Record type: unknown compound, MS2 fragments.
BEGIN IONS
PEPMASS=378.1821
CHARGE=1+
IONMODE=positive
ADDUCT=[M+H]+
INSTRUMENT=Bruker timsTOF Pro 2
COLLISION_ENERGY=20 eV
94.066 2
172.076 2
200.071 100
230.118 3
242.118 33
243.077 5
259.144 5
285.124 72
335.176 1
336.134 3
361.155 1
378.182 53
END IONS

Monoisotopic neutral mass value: 377.1739. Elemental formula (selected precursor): C22H24N3O3+. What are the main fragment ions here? 285.124 C16H17N2O3+; 242.118 C15H16NO2+; 200.071 C12H10NO2+. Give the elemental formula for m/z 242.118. C15H16NO2+. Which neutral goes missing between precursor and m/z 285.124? C6H7N. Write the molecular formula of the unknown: C22H23N3O3. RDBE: 13. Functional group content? urea; benzene ring; pyridine. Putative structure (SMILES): CCCOc1ccccc1Oc1ncccc1CNC(=O)Nc1ccccc1.
